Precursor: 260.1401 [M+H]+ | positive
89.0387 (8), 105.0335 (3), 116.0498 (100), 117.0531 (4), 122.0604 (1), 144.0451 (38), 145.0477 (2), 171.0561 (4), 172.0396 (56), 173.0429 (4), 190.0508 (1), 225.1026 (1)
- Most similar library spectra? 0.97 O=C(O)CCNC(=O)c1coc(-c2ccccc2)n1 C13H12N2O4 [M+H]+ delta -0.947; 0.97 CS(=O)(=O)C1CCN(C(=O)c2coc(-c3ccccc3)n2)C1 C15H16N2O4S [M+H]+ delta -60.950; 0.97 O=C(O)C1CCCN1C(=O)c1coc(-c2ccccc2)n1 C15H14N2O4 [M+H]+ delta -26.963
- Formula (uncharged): C14H17N3O2
- Tentative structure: CC(C)(N)CNC(=O)c1coc(-c2ccccc2)n1
- Instrument: Bruker timsTOF Pro 2
- CE: 40 eV
- CCS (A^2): 166.3
